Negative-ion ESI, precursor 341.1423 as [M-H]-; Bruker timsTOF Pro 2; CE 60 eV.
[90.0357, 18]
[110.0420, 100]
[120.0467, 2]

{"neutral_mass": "342.1492", "candidate_formulas": "C11H19FN10S (-0.9 ppm), C12H27ClN4O3S (+1.0 ppm), C18H19FN4O2 (+1.1 ppm); 53 CHNOPSFCl formulas within 10 ppm", "formula": "C18H19FN4O2", "precursor_ion": "C18H18FN4O2-", "groups": "amide, tertiary amine, benzene ring, pyridine, piperazine, aryl fluoride", "name": "N-(4-fluorophenyl)-2-[4-(pyridine-2-carbonyl)piperazin-1-yl]acetamide", "smiles": "O=C(CN1CCN(C(=O)c2ccccn2)CC1)Nc1ccc(F)cc1"}
